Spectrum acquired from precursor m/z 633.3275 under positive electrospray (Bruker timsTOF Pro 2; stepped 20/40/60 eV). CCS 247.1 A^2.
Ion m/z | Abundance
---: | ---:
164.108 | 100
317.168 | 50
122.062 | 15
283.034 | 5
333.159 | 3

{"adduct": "[2M+H]+", "neutral_mass": "316.1609", "formula": "C18H24N2OS", "rdbe": "8", "smiles": "Cc1cc(C(=O)NCCSc2ccccc2)c(C)n1C(C)C"}
